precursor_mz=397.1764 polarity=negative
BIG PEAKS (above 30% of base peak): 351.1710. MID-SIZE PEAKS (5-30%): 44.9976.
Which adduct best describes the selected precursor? [M+HCOO]-. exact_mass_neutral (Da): 352.1787. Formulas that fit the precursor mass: C13H25F5N2O3 (-1.0 ppm), C21H24N2O3 (-1.4 ppm), C16H24F4N2O2 (+2.3 ppm), C14H24N8OS (-3.4 ppm); 24 CHNOPSFCl formulas within 5 ppm. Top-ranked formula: C21H24N2O3. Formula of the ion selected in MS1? C22H25N2O5-. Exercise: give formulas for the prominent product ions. 351.1710 C21H23N2O3-. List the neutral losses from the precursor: CH2O2 (formic acid from the adduct) to 351.1710. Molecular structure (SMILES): COc1ccc(CCC(=O)Nc2ccc3c(c2)N(C(C)=O)CCC3)cc1. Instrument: Orbitrap ID-X. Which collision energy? NCE 20.
